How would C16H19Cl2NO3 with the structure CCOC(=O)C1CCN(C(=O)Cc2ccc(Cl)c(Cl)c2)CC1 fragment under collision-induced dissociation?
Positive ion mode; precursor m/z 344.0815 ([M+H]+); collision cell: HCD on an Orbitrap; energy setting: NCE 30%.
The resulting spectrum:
# abundant
112.0756 [C6H10NO+] / 158.1174 [C8H16NO2+]
# less abundant
84.0806 [C5H10N+] / 158.9763 [C7H5Cl2+] / 270.0449 [C13H14Cl2NO+] / 344.0812 [C16H20Cl2NO3+]
# low abundance
130.0861 [C6H12NO2+]
